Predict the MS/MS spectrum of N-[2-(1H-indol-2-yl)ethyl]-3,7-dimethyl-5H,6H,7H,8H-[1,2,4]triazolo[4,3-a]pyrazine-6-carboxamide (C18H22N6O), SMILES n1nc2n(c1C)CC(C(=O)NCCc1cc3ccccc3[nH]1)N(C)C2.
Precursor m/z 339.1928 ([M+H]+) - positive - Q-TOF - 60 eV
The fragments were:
84.056 23% C3H6N3+; 96.056 6% C4H6N3+; 97.064 14%; 97.077 6% C5H9N2+; 110.071 29% C5H8N3+; 115.055 8% C9H7+; 117.058 9% C8H7N+; 117.070 21%; 122.071 7% C6H8N3+; 125.083 10% C5H9N4+; 127.055 16% C10H7+; 134.072 11% C7H8N3+; 137.082 8% C6H9N4+; 143.074 37% C10H9N+; 144.081 100% C10H10N+; 151.099 28% C7H11N4+
